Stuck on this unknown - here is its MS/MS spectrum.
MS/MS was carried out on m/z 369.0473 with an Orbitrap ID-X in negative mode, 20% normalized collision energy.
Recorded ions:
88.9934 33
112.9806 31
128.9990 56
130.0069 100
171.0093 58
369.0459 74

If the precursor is [M-H]-, then M = 369.0473 + 1.0073 = 370.0546 Da.
For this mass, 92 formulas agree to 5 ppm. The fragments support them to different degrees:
C11H17Cl2FN6OS 0.0 ppm, 100%
C14H12F2N4O4S -0.4 ppm, 100%
C11H16ClF5N2O2S +1.2 ppm, 100%
C17H14N4O2S2 -3.4 ppm, 100%
Tie-break: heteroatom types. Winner C17H14N4O2S2 (-3.4 ppm, RDBE 13); runner-up C14H12F2N4O4S needs more element kinds.
Annotated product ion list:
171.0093 C5H5N3O2S-, loss of C12H8NS
130.0069 C3H4N3OS-, loss of C14H9NOS
112.9806 C3HN2OS-, loss of C14H12N2OS
Fragment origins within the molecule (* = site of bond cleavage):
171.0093 *Cc1nnc(SCC(N)=O)o1
This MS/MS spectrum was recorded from NC(=O)CSc1nnc(CN2c3ccccc3Sc3ccccc32)o1, which has the formula C17H14N4O2S2.
